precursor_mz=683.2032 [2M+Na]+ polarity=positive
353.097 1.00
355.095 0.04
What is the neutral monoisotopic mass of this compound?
330.1072
Based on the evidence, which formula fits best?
C14H22N2O3S2
Which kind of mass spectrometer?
Bruker timsTOF Pro 2
CE:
40 eV
CCS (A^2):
238.6
